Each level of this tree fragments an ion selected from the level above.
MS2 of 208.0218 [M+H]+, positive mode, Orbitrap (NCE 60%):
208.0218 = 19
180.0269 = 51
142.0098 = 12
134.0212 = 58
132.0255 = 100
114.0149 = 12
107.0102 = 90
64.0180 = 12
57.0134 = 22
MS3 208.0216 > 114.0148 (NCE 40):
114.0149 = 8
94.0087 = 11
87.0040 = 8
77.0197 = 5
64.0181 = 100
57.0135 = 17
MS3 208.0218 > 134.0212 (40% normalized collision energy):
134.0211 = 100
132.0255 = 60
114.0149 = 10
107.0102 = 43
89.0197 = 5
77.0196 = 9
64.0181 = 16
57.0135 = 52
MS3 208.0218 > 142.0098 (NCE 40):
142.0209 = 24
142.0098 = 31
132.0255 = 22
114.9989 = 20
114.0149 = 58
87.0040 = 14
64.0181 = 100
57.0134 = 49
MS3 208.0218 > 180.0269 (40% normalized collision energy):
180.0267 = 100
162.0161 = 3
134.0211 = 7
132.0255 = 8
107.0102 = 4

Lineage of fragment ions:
C7H5F3NO3+ -(C2H3FO3)-> C5H2F2N+
C7H5F3NO3+ -(C2H2O3)-> C5H3F3N+
C7H5F3NO3+ -(CH3FO2)-> C6H2F2NO+
C7H5F3NO3+ -(CO)-> C6H5F3NO2+
{"formula": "C7H4F3NO3", "smiles": "O=C(O)c1cc(C(F)(F)F)c[nH]c1=O"}
